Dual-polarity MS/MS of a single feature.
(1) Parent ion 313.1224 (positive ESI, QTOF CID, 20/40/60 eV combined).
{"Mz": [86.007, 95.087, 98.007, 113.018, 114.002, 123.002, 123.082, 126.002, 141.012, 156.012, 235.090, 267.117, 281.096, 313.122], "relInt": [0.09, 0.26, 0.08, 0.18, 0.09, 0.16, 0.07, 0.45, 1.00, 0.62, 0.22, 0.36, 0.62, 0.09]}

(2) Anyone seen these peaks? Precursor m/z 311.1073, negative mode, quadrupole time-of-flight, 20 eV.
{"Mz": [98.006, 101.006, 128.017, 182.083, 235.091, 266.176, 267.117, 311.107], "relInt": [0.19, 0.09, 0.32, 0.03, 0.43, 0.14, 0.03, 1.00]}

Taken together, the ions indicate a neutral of 312.1151 from 313.1224 as [M+H]+; 312.1146 from 311.1073 as [M-H]-.
FORMULA	C14H20N2O4S
FRAGMENTS	from the [M+H]+ precursor, 281.096 C13H17N2O3S+; 267.117 C13H19N2O2S+; 156.012 C6H6NO2S+; 141.012 C5H5N2OS+; 126.002 C5H4NOS+
SMILES	COCc1ncsc1C(=O)NC1(C(=O)O)CCCCCC1
NAME	1-[4-(methoxymethyl)-1,3-thiazole-5-amido]cycloheptane-1-carboxylic acid
